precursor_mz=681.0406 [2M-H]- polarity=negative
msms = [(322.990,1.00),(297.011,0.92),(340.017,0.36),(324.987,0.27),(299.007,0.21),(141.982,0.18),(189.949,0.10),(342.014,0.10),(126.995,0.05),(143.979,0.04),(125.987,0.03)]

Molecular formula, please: C13H12ClN3O4S
What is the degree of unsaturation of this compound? 9
What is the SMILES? NC(=O)Nc1cccc(NS(=O)(=O)c2cc(Cl)ccc2O)c1
MS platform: Bruker timsTOF Pro 2
CE: 60 eV
CCS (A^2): 233.1
